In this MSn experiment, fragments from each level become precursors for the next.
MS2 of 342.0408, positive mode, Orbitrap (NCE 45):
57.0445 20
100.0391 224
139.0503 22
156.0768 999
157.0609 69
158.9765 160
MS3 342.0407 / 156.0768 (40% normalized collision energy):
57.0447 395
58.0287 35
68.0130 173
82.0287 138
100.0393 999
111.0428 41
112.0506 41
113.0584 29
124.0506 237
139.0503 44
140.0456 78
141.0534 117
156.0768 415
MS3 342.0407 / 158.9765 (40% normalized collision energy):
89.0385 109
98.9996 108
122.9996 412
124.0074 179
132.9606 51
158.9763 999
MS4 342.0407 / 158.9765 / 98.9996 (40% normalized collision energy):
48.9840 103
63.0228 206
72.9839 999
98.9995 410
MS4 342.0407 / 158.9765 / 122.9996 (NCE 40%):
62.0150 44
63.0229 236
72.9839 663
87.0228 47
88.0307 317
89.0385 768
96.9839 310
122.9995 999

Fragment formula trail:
C14H14Cl2N3O3+, minus C8H4Cl2O gives C6H10N3O2+
C14H14Cl2N3O3+, minus C7H9N3O3 gives C7H5Cl2+, minus C2HCl gives C5H4Cl+
C14H14Cl2N3O3+, minus C7H9N3O3 gives C7H5Cl2+, minus ClH gives C7H4Cl+
PRECURSOR_TYPE:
[M+H]+
MolecularFormula:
C14H13Cl2N3O3
Identify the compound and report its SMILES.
COc1cc(OC)nc(NC(=O)Cc2c(Cl)cccc2Cl)n1
